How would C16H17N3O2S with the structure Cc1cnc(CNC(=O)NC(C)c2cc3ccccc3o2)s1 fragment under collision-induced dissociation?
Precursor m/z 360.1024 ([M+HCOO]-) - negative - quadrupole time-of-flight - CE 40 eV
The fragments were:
[208.056 38]
[160.077 1000]
[153.013 52]
[143.050 35]
[119.053 69]
[119.049 90]
[107.052 65]
CCS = 191.6
